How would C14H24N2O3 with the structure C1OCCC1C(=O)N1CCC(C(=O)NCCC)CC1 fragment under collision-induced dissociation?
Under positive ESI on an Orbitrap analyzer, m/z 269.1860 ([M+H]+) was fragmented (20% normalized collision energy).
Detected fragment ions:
110.0963 2
112.0756 18
153.1385 3
171.1492 29
210.1123 3
251.1752 3
269.1859 100
